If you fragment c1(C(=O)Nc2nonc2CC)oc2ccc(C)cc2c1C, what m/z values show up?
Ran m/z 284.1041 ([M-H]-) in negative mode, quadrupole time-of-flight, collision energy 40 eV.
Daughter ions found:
117.0704 26 C9H9-
131.0505 3 C9H7O-
145.0655 43 C10H9O-
157.0663 37 C11H9O-
212.0589 5
213.0670 100
Collision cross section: 170.8
